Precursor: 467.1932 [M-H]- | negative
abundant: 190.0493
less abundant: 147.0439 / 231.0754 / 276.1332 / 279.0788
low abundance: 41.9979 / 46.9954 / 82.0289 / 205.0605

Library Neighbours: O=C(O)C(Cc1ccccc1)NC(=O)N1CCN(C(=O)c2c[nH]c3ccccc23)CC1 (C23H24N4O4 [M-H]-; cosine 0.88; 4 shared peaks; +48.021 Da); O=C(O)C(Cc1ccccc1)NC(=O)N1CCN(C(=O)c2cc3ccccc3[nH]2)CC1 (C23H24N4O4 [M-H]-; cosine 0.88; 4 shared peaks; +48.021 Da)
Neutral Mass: 468.2009
Formula: C24H28N4O6
Fragments: 190.0493 C8H6N4O2-, 147.0439 C7H5N3O-, 41.9979 CNO-
Instrument: Orbitrap ID-X
Collision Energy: 30% (normalized)
